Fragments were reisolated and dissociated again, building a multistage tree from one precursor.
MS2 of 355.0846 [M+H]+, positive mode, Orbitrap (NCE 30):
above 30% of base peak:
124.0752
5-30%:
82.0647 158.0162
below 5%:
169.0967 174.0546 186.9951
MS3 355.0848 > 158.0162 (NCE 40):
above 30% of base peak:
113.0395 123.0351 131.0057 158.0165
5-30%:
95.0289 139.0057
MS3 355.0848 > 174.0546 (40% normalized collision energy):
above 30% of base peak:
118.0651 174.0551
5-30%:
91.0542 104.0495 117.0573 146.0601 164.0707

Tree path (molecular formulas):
C16H17ClFN2O4+ -(C9H11NO4)-> C7H6ClFN+
formula	C16H16ClFN2O4
smiles	Cc1noc(C)c1C(C)C(=O)NC(C(=O)O)c1ccc(Cl)c(F)c1
